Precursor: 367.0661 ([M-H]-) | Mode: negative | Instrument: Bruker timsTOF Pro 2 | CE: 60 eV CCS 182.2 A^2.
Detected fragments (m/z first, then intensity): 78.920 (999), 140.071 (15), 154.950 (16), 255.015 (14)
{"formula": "C16H21BrN2O3", "precursor_ion": "C16H20BrN2O3-", "fragments": "78.920 Br-", "rdbe": "7", "smiles": "CC(NC(=O)CN1CCCC(C(=O)O)C1)c1ccc(Br)cc1"}
